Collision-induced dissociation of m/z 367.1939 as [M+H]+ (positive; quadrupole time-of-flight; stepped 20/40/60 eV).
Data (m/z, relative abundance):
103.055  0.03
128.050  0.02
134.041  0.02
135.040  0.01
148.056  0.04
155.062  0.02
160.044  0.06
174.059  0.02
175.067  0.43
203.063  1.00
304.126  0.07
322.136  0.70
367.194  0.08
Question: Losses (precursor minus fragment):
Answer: C2H7N (dimethylamine or ethylamine) to 322.136
Question: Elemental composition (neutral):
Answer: C21H23FN4O
Question: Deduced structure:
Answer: Cc1nc2cc(F)cc(C(=O)NCC(c3ccccc3)N(C)C)c2nc1C
